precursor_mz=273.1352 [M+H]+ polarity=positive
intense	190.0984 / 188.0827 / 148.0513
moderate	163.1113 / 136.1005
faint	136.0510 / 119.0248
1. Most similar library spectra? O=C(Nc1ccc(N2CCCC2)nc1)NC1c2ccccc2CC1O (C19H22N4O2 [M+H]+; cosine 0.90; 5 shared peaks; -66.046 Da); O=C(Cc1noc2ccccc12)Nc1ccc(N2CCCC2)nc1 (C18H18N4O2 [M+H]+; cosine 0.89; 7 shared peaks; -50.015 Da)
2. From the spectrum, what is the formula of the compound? C14H16N4O2
3. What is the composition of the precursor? C14H17N4O2+
4. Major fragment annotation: 190.0984 C10H12N3O+, 188.0827 C10H10N3O+, 148.0513 C7H6N3O+, 136.1005 C8H12N2+, 119.0248 C6H3N2O+
5. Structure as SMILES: c1cc(N2CCCC2)ncc1NC(=O)c1cc(C)on1
6. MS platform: Bruker timsTOF Pro 2
7. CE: 40 eV
8. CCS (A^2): 165.7
